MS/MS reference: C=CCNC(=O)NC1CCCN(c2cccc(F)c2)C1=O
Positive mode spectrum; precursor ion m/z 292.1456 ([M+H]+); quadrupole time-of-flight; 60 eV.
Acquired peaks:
big peaks (above 30% of base peak)	70.0657
mid-size peaks (5-30%)	68.0496,77.0391,80.0499,81.0335,82.0650,84.0443,91.0559,92.0497,93.0578,94.0661,95.0293,96.0447,98.0606,111.0484,122.0403,124.0573,134.0715,148.0558,164.0872
Collision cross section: 167.3
